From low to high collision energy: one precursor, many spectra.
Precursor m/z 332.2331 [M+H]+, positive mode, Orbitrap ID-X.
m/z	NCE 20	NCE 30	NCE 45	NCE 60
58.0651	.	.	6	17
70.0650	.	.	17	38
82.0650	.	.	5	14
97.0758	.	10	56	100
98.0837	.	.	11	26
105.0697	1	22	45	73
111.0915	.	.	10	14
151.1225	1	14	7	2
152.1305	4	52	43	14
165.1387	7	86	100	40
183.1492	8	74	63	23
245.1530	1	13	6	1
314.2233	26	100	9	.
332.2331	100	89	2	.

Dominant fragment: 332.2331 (C19H30N3O2+) at low energy, 97.0758 (C5H9N2+) at high energy.
Q: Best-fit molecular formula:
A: C19H29N3O2
Q: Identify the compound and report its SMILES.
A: C1CN(CC(O)C2CC2)CCN1CC(=O)NCc1ccc(C)cc1
